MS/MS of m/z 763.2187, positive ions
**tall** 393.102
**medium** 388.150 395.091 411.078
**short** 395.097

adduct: [2M+Na]+
neutral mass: 370.1133
formula: C15H22N4O3S2
instrument: Bruker timsTOF Pro 2
collision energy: 20 eV
ccs: 278.6
